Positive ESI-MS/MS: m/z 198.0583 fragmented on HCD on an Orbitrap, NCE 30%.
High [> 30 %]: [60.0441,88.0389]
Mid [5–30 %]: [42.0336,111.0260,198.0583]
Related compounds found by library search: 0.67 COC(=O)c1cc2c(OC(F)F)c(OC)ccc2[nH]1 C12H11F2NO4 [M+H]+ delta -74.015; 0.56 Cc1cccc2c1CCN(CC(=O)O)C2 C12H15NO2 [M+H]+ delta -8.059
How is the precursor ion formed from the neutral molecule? [M+H]+
Which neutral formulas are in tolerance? C9H11NO2S (-0.1 ppm), C7H5F2N5 (-1.4 ppm), C4H12ClN5S (+4.2 ppm)
What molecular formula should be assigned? C9H11NO2S
MS2 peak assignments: 88.0389 C3H6NO2+; 60.0441 C2H6NO+; 42.0336 C2H4N+
Please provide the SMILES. O=C(O)CN1CCc2sccc2C1
